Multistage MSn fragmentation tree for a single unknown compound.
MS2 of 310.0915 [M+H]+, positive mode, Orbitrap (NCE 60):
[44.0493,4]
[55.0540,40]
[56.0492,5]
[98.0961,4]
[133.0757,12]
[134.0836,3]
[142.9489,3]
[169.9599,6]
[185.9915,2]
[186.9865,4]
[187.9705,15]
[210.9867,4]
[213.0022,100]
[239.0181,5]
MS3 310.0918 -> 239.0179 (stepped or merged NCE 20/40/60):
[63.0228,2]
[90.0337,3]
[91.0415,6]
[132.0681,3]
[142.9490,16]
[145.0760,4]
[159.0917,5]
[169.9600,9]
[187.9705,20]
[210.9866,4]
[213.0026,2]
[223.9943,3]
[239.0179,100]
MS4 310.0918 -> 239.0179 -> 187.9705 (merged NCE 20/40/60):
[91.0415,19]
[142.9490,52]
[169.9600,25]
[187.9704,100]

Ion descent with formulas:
C14H21BrN3+ -(C4H9N)-> C10H12BrN2+
formula: C14H20BrN3
smiles: Cc1nc(N2CCN(CC3CC3)CC2)ccc1Br
name: 1-(5-Bromo-6-methylpyridin-2-yl)-4-(cyclopropylmethyl)piperazine
